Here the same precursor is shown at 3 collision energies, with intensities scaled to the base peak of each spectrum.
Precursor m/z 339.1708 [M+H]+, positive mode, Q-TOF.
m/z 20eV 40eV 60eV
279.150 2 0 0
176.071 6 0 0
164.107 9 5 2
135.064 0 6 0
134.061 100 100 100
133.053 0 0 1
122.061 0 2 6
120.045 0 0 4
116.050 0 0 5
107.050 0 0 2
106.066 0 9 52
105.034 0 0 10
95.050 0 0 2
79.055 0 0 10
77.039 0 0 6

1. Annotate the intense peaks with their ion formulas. 134.061 C8H8NO+, 106.066 C7H8N+, 105.034 C7H5O+, 79.055 C6H7+
2. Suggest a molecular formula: C20H22N2O3
3. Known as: N-{2-[2-(2-ethyl-3,4-dihydro-2H-1,4-benzoxazin-4-yl)-2-oxoethyl]phenyl}acetamide
4. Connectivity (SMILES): c12ccccc1N(C(=O)Cc1ccccc1NC(C)=O)CC(CC)O2
